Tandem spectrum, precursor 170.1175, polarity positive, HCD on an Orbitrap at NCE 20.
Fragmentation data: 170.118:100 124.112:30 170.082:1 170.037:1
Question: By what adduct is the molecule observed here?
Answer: [M+H]+
Question: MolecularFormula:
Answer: C9H15NO2
Question: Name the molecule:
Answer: Octahydroindolizine-5-carboxylic acid
Question: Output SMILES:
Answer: C1CCC2CCCN2C1C(=O)O
